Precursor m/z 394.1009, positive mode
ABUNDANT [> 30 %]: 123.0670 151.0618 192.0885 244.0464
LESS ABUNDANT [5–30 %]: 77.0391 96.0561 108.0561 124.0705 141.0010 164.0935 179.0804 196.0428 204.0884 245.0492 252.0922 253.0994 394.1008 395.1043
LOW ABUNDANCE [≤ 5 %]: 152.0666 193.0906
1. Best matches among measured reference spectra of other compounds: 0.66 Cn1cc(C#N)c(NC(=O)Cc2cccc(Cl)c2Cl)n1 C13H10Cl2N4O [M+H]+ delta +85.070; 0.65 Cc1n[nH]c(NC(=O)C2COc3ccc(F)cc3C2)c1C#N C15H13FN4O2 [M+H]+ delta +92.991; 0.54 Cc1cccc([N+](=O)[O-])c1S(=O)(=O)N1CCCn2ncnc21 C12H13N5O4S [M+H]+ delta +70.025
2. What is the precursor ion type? [M+H]+
3. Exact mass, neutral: 393.0929
4. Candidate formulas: C18H20ClF4NS (-1.2 ppm), C16H19N5O3S2 (+1.8 ppm), C11H26Cl2N5O2PS (+3.7 ppm), C10H19ClF3N7O2S (-6.4 ppm); 165 CHNOPSFCl formulas within 10 ppm
5. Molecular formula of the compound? C16H19N5O3S2
6. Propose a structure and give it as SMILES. CSCCC(NS(=O)(=O)c1ccccc1)c1nc(-c2ccn(C)n2)no1
7. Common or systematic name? N-{1-[3-(1-methyl-1H-pyrazol-3-yl)-1,2,4-oxadiazol-5-yl]-3-(methylsulfanyl)propyl}benzenesulfonamide
8. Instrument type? Bruker timsTOF Pro 2
9. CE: stepped 20/40/60 eV
10. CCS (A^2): 189.3
